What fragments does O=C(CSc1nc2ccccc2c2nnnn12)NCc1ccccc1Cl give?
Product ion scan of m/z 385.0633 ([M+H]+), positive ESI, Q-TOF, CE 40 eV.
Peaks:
89.0386/4.6%(C7H5+)  125.0157/100.0%(C7H6Cl+)  131.0609/3.0%  159.0557/3.1%  175.0321/7.4%  203.0277/22.3%  219.0920/3.7%  232.0999/2.1%  265.0794/2.6%  293.0747/5.2%
Ion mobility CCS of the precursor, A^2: 179.1
